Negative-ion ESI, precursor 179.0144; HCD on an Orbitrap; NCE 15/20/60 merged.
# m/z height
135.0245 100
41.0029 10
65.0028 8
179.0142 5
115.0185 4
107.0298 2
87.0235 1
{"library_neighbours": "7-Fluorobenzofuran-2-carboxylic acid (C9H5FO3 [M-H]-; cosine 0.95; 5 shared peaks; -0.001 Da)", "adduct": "[M-H]-", "formula": "C9H5FO3", "fragments": "135.0245 C8H4FO-, 115.0185 C8H3O-", "smiles": "O=C(O)c1coc2cc(F)ccc12"}
